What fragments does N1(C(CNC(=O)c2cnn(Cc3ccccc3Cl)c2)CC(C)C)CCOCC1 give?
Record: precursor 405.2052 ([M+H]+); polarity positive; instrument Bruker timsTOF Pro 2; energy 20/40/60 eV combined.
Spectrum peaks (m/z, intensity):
productMz: [125.016,219.033,236.059,318.137,405.206]
intensity: [100,87,14,39,75]
ann: ["C7H6Cl+","C11H8ClN2O+","C11H11ClN3O+","C17H21ClN3O+","C21H30ClN4O2+"]
CCS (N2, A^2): 206.2
